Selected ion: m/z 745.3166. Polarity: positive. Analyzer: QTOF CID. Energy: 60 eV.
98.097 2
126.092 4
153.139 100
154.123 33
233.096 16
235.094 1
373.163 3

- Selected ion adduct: [2M+H]+
- What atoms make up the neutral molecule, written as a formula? C17H28N2O3S2
- Looking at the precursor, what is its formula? C34H57N4O6S4+
- Exercise: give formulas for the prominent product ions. 233.096 C9H17N2O3S+, 154.123 C9H16NO+, 153.139 C9H17N2+, 126.092 C7H12NO+
- Rings/DBs: 5
- Candidate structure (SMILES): CC(C)(C)c1ccc(S(=O)(=O)NCCCN2CCCCCC2=O)s1
